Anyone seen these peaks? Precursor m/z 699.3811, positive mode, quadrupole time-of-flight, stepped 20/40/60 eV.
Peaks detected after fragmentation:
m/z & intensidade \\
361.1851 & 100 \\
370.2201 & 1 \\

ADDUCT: [2M+Na]+
FORMULA: C16H26N4O4
FRAGMENTS: 361.1851 C16H26N4NaO4+
